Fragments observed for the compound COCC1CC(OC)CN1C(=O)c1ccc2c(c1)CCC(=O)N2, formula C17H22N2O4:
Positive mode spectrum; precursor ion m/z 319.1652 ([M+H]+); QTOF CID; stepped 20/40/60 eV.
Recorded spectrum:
91.0555 | 39 "C7H7+"; 104.0505 | 30 "C7H6N+"; 117.0585 | 42 "C8H7N+"; 118.0663 | 134 "C8H8N+"; 146.0610 | 95 "C9H8NO+"; 174.0563 | 1000 "C10H8NO2+"; 287.1405 | 55 "C16H19N2O3+"; 319.1658 | 95 "C17H23N2O4+"
Collision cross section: 178.9
